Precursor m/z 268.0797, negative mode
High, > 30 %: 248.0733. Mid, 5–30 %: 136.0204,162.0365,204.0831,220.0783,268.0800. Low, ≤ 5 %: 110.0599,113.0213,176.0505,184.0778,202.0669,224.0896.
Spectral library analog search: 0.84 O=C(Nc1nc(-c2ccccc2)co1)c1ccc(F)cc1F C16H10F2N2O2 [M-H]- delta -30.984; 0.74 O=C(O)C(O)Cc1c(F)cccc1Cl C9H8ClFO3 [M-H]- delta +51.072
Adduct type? [M-H]-
Formula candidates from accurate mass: C13H13F2NO3 (+2.3 ppm), C10H20ClNO3S (+6.4 ppm), C11H13ClFN5 (+9.8 ppm); 22 CHNOPSFCl formulas within 10 ppm
Molecular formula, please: C13H13F2NO3
Which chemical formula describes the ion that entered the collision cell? C13H12F2NO3-
What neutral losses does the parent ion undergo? FH (hydrogen fluoride) to 248.0733
How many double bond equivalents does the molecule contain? 7
Output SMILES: CC1(C(=O)O)CCCN1C(=O)c1ccc(F)cc1F
Instrument: Bruker timsTOF Pro 2
CE: 20 eV
CCS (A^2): 155.7
